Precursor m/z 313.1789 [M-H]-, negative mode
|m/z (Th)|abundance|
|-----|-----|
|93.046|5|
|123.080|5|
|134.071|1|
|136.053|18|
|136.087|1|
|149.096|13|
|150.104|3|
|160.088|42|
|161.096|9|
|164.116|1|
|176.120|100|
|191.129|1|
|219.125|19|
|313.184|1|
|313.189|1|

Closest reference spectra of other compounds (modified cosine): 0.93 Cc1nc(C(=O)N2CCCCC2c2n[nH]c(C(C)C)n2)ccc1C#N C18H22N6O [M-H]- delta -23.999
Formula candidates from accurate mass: C16H22N6O (+2.1 ppm), C11H22F4N6 (+6.3 ppm), C20H26O3 (-6.4 ppm), C18H31ClS (+8.5 ppm); 23 CHNOPSFCl formulas within 10 ppm
What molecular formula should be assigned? C16H22N6O
Structure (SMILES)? Cc1nccnc1C(=O)N1CCCCC1c1n[nH]c(C(C)C)n1
Which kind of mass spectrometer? Bruker timsTOF Pro 2
Which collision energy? 40 eV
CCS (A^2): 177.1
